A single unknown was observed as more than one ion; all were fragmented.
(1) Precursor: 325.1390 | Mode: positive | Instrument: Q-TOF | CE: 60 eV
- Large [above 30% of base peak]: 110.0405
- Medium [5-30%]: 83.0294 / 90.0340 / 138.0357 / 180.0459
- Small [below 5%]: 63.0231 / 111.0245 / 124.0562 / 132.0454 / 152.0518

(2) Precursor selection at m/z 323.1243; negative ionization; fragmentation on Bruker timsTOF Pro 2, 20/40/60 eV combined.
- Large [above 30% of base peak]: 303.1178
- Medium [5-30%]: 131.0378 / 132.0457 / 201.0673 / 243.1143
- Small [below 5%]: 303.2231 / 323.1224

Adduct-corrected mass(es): 324.1317 from 325.1390 as [M+H]+; 324.1316 from 323.1243 as [M-H]-.
Which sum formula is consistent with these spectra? C16H21FN2O2S. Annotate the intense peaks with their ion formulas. from the [M-H]- precursor, 303.1178 C16H19N2O2S-, 243.1143 C14H15N2O2-, 201.0673 C11H9N2O2-, 132.0457 C8H6NO-, 131.0378 C8H5NO-. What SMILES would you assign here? CC(=O)Nc1cc(C(=O)N2CCSC(C(C)C)C2)ccc1F.
